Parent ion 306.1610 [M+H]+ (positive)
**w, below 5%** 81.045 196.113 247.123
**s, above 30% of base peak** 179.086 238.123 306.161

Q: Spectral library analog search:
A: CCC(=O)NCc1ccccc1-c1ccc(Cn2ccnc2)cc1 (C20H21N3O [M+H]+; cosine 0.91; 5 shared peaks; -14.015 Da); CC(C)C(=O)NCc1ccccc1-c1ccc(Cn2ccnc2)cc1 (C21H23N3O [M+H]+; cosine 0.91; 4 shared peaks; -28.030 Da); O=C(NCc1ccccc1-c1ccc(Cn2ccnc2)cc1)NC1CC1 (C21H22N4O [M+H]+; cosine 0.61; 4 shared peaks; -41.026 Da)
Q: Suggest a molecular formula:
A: C19H19N3O
Q: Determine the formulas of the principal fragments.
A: 238.123 C16H16NO+; 179.086 C14H11+
Q: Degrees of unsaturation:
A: 12
Q: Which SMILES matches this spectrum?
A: CC(=O)NCc1ccccc1-c1ccc(Cn2ccnc2)cc1
Q: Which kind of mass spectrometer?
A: Bruker timsTOF Pro 2
Q: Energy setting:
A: 20 eV
Q: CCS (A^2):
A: 169.8
